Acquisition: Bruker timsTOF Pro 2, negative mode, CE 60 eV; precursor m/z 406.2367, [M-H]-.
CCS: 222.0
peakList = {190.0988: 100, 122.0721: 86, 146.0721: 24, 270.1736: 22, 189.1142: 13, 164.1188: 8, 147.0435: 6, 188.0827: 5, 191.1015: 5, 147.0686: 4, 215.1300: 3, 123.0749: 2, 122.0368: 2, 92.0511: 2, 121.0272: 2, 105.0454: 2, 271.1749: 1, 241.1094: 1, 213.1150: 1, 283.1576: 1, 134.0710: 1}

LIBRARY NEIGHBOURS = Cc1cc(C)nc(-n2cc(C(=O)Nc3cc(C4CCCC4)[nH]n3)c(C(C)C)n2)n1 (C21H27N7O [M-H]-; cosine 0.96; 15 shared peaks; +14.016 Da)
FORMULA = C22H29N7O
FRAGMENTS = 190.0988 C10H12N3O-, 146.0721 C8H8N3-, 122.0721 C6H8N3-
SMILES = Cc1cc(C)nc(-n2cc(C(=O)Nc3cc(C4CCCCC4)[nH]n3)c(C(C)C)n2)n1
